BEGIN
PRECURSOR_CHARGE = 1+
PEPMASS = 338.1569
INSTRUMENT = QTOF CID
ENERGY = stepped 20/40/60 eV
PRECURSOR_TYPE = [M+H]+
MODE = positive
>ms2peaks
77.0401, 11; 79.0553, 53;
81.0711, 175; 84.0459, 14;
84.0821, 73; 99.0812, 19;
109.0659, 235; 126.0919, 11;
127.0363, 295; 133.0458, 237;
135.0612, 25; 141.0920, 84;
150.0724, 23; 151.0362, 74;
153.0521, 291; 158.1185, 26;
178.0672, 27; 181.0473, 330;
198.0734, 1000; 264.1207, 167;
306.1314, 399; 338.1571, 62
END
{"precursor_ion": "C18H22F2NO3+", "formula": "C18H21F2NO3", "smiles": "COC(=O)CC1(NC(=O)C2CC2c2cc(F)ccc2F)CCCC1"}
